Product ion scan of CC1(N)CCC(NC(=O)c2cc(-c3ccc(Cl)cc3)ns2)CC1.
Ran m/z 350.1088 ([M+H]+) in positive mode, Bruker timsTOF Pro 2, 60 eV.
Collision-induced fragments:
67.0547  49, 93.0707  25, 95.0862  100, 116.0505  19, 160.0224  14, 193.9839  16, 195.9989  46
CCS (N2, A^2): 193.4
